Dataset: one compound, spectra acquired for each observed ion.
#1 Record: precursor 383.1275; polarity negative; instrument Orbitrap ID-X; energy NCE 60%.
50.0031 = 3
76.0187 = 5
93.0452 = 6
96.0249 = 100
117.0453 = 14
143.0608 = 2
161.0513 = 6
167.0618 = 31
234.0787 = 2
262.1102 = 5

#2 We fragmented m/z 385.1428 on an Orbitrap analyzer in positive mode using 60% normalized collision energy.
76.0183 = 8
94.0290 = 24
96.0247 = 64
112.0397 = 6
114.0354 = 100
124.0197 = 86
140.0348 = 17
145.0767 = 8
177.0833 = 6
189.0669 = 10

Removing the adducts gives 384.1348 from 383.1275 as [M-H]-; 384.1355 from 385.1428 as [M+H]+.
{"formula": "C18H17FN6O3", "fragments": "from the [M-H]- precursor, 161.0513 C9H6FN2-, 117.0453 C7H5N2-, 96.0249 C5H3FN-, 76.0187 C5H2N-", "smiles": "c1(C(=O)O)cncc(-n2cc(CCN(CC)C(=O)c3cncc(F)c3)nn2)c1", "name": "5-(4-{2-[N-ethyl-1-(5-fluoropyridin-3-yl)formamido]ethyl}-1H-1,2,3-triazol-1-yl)pyridine-3-carboxylic acid"}
